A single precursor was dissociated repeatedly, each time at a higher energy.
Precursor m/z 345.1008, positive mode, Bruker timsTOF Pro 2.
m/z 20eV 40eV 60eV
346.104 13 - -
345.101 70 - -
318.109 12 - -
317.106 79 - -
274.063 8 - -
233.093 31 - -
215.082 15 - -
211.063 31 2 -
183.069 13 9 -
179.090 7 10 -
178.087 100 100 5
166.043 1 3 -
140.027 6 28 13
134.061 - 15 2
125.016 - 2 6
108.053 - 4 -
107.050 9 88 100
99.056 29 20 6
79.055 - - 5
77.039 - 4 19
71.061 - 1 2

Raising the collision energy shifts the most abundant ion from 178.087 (C10H12NO2+) to 107.050 (C7H7O+).
Adduct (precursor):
[M+H]+
Formula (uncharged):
C18H17ClN2O3
Structure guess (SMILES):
O=C1NCCN(C(=O)Cc2cccc(O)c2)C1c1ccccc1Cl
